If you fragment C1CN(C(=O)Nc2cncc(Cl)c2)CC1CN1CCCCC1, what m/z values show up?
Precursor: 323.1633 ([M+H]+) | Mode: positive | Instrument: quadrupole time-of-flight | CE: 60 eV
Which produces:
76.019 27 C5H2N+
84.081 105 C5H10N+
86.097 22 C5H12N+
91.030 74 C5H3N2+
98.097 576 C6H12N+
99.995 40
111.995 77 C5H3ClN+
119.025 329
137.035 34
155.001 999 C6H4ClN2O+
